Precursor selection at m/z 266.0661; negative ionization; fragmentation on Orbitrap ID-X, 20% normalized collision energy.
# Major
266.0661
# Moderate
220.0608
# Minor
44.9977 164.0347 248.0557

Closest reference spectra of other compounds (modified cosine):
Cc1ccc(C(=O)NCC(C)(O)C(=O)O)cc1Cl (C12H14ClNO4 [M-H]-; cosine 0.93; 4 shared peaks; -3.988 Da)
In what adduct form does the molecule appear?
[M-H]-
Candidate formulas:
C10H15F2NO3S (-2.6 ppm), C12H13NO6 (-3.4 ppm), C8H15ClFN5S (+4.9 ppm); 9 CHNOPSFCl formulas within 5 ppm
Formula:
C12H13NO6
What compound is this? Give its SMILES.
CC(O)(CNC(=O)c1ccc2c(c1)OCO2)C(=O)O
